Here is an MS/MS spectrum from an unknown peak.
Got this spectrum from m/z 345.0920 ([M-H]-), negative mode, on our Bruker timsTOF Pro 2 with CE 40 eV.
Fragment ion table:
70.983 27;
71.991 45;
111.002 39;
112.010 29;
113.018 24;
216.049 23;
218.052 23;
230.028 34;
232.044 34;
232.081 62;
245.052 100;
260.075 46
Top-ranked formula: C17H18N2O4S. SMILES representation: COc1cc(C2(C(=O)NCc3nc(C(=O)O)cs3)CC2)ccc1C.
